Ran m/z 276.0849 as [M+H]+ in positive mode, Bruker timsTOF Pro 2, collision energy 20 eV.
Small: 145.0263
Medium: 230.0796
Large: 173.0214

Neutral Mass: 275.0769
Candidate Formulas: C8H18ClNO7 (+1.6 ppm), C12H12F3NO3 (+2.5 ppm), C6H13F3N5O2P (+6.3 ppm), C14H13NO5 (-6.4 ppm), C7H19ClN3O4P (-9.3 ppm); 31 CHNOPSFCl formulas within 10 ppm
Formula: C12H12F3NO3
Smiles: CC(C(=O)O)N(C)C(=O)c1ccc(C(F)(F)F)cc1
